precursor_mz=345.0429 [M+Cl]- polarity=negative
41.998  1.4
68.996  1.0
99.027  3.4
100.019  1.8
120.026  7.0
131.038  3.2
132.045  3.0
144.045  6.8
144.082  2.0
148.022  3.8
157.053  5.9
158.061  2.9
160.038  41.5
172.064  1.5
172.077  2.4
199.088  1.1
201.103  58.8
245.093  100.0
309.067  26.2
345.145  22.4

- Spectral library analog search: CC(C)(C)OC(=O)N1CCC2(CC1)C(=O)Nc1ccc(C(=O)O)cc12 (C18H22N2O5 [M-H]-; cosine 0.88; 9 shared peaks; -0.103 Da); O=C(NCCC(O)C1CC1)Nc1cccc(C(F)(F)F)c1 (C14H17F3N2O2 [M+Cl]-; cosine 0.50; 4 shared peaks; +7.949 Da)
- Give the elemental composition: C15H13F3N2S
- Losses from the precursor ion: ClH (hydrogen chloride) to 309.067
- Detected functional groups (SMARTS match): aniline nitrogen, benzene ring, trifluoromethyl
- Report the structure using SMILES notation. c1cccc(CNC(=S)Nc2cccc(C(F)(F)F)c2)c1
- Which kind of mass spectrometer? Orbitrap ID-X, MSn scans merged into one pseudo-MS2
- Energy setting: merged NCE 20/40/45/60
